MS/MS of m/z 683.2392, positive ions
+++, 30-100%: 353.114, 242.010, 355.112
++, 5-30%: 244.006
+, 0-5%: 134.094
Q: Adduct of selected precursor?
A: [2M+Na]+
Q: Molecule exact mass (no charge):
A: 330.1247
Q: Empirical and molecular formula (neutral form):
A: C17H19ClN4O
Q: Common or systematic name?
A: N-[1-(2-chlorophenyl)-1H-pyrazol-3-yl]-octahydrocyclopenta[c]pyrrole-2-carboxamide
Q: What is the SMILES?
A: n1(-c2ccccc2Cl)ccc(NC(=O)N2CC3CCCC3C2)n1
Q: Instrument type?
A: Bruker timsTOF Pro 2
Q: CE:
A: 60 eV
Q: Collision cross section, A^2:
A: 253.3
